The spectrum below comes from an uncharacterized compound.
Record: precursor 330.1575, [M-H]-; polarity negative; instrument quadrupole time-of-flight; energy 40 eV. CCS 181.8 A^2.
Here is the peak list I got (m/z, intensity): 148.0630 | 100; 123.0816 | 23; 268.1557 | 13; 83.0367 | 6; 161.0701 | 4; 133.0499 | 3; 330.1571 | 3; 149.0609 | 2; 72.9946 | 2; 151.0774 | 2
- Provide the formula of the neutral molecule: C16H21N5O3
- Structure, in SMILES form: Cc1cc(N2CCC(C3CCC(C(=O)O)O3)CC2)n2ncnc2n1
- Compound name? (2R,5S)-5-(1-{5-methyl-[1,2,4]triazolo[1,5-a]pyrimidin-7-yl}piperidin-4-yl)oxolane-2-carboxylic acid
